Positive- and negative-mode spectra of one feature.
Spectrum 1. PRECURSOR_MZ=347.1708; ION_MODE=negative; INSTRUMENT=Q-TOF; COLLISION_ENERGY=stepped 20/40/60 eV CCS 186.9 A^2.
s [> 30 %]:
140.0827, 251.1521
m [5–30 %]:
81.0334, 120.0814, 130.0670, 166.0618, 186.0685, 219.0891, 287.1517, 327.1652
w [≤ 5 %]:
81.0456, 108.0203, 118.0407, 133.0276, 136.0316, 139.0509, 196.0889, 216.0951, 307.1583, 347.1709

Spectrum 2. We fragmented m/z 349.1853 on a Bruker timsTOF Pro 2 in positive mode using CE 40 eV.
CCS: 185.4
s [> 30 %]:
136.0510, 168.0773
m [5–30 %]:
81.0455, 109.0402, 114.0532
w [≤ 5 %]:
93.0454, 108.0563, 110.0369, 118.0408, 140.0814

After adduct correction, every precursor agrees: 348.1781 from 347.1708 as [M-H]-, 348.1780 from 349.1853 as [M+H]+.
1. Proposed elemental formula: C15H23F3N4O2
2. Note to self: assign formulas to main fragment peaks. from the [M+H]+ precursor, 168.0773 C7H10N3O2+, 136.0510 C6H6N3O+, 114.0532 C3H7F3N+
3. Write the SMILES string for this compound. COCCn1cc(NC(=O)N(CCC(F)(F)F)C2CCCC2)cn1
